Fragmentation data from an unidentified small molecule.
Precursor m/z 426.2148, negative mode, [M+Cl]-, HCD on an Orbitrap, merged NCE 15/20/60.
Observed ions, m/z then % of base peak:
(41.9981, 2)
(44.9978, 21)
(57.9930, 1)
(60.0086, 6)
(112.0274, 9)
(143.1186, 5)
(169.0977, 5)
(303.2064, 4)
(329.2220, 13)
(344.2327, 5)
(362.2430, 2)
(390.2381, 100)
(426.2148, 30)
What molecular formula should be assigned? C21H33N3O4
Which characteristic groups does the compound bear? amide, benzene ring
Structure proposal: CNC(=O)C(NC(=O)C(CCCc1ccccc1)C(C)N(O)C=O)C(C)(C)C
